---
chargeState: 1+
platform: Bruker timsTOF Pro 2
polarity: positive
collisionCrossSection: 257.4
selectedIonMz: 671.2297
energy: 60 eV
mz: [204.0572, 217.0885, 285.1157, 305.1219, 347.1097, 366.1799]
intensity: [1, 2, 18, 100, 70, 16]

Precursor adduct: [2M+Na]+. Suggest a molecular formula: C15H15F3N4O. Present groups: amide, benzene ring, aryl fluoride. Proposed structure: Cc1nc(C(=O)N(CC(F)F)C2CC2)nn1-c1ccc(F)cc1. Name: N-cyclopropyl-N-(2,2-difluoroethyl)-1-(4-fluorophenyl)-5-methyl-1H-1,2,4-triazole-3-carboxamide.
